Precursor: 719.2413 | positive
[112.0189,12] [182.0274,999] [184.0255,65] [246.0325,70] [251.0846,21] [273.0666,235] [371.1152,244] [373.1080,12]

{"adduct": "[2M+Na]+", "neutral_mass": "348.1256", "formula": "C16H20N4O3S", "smiles": "CCc1nc(C2CCCN2C(=O)c2ccc(CNC(C)=O)s2)no1", "instrument": "Bruker timsTOF Pro 2", "collision_energy": "60 eV", "ccs": "247.2"}
